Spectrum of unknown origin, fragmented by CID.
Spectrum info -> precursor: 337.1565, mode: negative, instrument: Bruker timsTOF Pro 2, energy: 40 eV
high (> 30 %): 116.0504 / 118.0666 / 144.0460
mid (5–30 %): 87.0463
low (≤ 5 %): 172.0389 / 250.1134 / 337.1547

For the [M-H]- case the neutral comes to 337.1565 + 1.0073 = 338.1638 Da.
Formula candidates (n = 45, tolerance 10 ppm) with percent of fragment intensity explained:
C17H23FN2O4 -1.2 ppm, 100%
C20H22N2O3 +2.2 ppm, 100%
C14H23N6O2P +5.2 ppm, 100%
C13H19FN8O2 +6.7 ppm, 100%
Result: C20H22N2O3 (+2.2 ppm, RDBE 11). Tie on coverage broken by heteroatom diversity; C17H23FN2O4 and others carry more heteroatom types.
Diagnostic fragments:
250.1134 C16H14N2O-, loss of C4H7O2
144.0460 C9H6NO-, loss of C11H15NO2
118.0666 C8H8N-, loss of C12H13NO3
116.0504 C8H6N-, loss of C12H15NO3
87.0463 C4H7O2-, loss of C16H14N2O
Pieces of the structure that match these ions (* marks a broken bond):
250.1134 *Cc1ccc(NC(=O)C2CC2c2cccnc2)cc1
144.0460 *C(=O)C1CC1c1cccnc1
118.0666 *C1CC1c1cccnc1
116.0504 *C1CC1c1cccnc1
Spectrum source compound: C1(c2cccnc2)CC1C(=O)Nc1ccc(CCC(=O)OCC)cc1, C20H22N2O3.
